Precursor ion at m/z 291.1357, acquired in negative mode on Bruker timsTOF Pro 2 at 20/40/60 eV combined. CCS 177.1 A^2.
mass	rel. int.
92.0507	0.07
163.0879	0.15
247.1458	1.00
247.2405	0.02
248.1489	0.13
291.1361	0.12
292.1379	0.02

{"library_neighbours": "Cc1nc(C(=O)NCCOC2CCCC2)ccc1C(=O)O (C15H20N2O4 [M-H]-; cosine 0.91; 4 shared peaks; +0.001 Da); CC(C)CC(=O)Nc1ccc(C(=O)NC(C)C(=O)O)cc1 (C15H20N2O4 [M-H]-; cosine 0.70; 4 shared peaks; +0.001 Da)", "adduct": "[M-H]-", "candidate_formulas": "C15H20N2O4 (+2.3 ppm), C16H21FN2S (+6.9 ppm), C8H17FN8O3 (+7.6 ppm); 23 CHNOPSFCl formulas within 10 ppm", "formula": "C15H20N2O4", "smiles": "CCN(CC1CCCO1)C(=O)c1ccc(C(=O)O)c(C)n1", "name": "6-{ethyl[(oxolan-2-yl)methyl]carbamoyl}-2-methylpyridine-3-carboxylic acid"}
